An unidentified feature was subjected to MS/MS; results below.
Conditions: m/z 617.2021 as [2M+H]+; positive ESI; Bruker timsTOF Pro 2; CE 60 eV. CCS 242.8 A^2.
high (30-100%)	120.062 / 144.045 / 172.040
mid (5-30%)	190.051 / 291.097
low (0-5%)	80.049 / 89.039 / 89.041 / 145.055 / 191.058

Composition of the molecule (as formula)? C15H14F2N2O3
Which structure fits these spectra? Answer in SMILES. c1c(C(=O)N2CC(F)(F)CC2CO)[nH]c(=O)c2ccccc12
